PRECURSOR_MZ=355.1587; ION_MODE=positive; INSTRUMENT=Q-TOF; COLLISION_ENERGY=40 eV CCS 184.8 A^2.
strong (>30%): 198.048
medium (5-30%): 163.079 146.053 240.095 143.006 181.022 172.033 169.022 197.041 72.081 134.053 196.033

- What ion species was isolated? [M+H]+
- Anyone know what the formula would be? C18H24ClFN2O2
- Which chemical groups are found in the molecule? carboxylic acid, secondary amine, tertiary amine, benzene ring, pyrrolidine, aryl fluoride, aryl chloride
- Molecular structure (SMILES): CC(C)N1CCC(NC(C(=O)O)C2CC2)C1c1ccc(Cl)c(F)c1
